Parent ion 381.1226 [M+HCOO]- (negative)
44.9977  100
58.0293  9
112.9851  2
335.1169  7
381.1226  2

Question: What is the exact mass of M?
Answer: 336.1241
Question: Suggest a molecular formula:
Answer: C17H21ClN2O3
Question: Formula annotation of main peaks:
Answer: 335.1169 C17H20ClN2O3-; 58.0293 C2H4NO-
Question: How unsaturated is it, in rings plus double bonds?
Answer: 8
Question: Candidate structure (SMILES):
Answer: CC(=O)NC(CC(=O)N1CCOCC12CC2)c1ccc(Cl)cc1
Question: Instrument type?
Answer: Orbitrap ID-X
Question: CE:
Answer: 15% (normalized)
